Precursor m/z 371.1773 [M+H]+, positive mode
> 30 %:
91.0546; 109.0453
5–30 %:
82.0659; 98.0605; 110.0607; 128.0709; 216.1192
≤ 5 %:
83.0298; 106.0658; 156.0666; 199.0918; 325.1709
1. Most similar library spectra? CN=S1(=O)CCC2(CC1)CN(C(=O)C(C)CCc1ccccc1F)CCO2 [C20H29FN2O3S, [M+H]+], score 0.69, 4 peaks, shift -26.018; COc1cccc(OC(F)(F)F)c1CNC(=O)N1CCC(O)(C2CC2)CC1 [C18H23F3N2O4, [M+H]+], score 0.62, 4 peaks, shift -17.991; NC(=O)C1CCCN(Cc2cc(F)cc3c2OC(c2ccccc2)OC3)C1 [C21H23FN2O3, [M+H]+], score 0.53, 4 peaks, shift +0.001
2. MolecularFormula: C21H23FN2O3
3. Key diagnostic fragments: 109.0453 = fluorobenzyl; 91.0546 = benzyl/tropylium
4. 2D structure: O=C(O)C1CCC(C(=O)N(Cc2ccccc2)Cc2ccc(F)cc2)CN1
5. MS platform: Bruker timsTOF Pro 2
6. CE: 40 eV
7. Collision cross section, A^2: 190.5
